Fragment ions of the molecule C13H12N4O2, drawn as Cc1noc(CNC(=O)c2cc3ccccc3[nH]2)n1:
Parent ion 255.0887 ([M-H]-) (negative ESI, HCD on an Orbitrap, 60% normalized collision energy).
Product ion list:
• (41.998, 1.00) CNO-
• (116.050, 0.44) C8H6N-
• (141.045, 0.09) C9H5N2-
• (144.045, 0.02) C9H6NO-
• (171.056, 0.03) C10H7N2O-
